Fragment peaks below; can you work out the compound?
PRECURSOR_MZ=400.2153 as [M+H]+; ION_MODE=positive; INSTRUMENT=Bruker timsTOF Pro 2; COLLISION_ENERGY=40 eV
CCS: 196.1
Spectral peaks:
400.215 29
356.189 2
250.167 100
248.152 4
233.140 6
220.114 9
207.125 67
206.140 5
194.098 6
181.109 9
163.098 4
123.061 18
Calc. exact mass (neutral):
399.2071
The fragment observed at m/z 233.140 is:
C12H17N4O+
Empirical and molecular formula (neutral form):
C21H26FN5O2
Structure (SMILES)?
Cc1ccc(F)c(CC(=O)N2CCN(c3cc(N4CCOCC4)ncn3)CC2)c1
